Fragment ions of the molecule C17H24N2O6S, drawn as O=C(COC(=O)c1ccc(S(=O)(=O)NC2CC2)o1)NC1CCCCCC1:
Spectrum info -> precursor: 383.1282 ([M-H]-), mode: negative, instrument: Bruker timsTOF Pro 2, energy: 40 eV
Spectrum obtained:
strong (>30%): 81.0221 94.0299 120.0123 122.0615 170.1185 186.0231 196.0981
medium (5-30%): 63.9626 94.0655 111.0094 138.0561 144.0123 144.9835 158.0280
weak (<5%): 107.0367
Ion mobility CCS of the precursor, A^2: 185.3
